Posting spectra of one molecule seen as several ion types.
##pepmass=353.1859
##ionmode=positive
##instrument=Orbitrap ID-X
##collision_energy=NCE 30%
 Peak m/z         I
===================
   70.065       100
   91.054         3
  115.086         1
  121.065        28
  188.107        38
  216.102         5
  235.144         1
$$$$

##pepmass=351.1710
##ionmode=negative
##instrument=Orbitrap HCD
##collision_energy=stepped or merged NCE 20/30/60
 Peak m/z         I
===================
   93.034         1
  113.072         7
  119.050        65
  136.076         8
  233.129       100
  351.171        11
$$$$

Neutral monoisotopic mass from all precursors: 352.1786 from 353.1859 as [M+H]+, 352.1783 from 351.1710 as [M-H]-.
Formula: C21H24N2O3
Fragments: from the [M+H]+ precursor, 216.102 C13H14NO2+, 188.107 C12H14NO+, 121.065 C8H9O+, 70.065 C4H8N+
Smiles: CC(NC(=O)C1CCCN1C(=O)Cc1ccccc1)c1cccc(O)c1
